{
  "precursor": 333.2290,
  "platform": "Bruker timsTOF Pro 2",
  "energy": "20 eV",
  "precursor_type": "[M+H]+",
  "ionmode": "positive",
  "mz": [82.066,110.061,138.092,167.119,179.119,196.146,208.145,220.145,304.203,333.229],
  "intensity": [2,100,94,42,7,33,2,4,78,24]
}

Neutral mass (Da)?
332.2212
m/z 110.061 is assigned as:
C6H8NO+
State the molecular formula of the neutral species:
C18H28N4O2
Functional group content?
secondary amine; pyrazole
What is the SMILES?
O1CCCC(CNCc2c(CC)noc2CC)C1c1ccnn1C
